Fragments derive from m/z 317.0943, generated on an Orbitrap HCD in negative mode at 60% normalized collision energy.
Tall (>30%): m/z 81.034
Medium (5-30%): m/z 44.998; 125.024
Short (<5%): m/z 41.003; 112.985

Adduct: [M-H]-
Candidate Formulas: C16H15FN2O4 (0.0 ppm), C8H19FN4O6S (+2.0 ppm), C9H15FN8O2S (-2.2 ppm), C13H16F2N2O5 (-3.6 ppm), C12H22F3O2PS (-4.5 ppm); 36 CHNOPSFCl formulas within 5 ppm
Formula: C16H15FN2O4
Fragments: 125.024 C6H5O3-; 81.034 C5H5O-
Smiles: Cc1cc(OC2CN(C(=O)Nc3ccccc3F)C2)cc(=O)o1
